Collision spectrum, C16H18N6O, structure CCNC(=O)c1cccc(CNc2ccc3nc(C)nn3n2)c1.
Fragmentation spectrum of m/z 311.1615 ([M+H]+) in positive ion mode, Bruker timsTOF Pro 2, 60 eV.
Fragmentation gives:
Dominant, >30%	90.047, 91.055, 162.078
Intermediate, 5-30%	77.039, 89.039, 115.055, 116.051, 119.049, 121.051, 122.059, 134.059, 135.067, 142.065, 168.070, 169.075, 194.072
CCS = 168.6
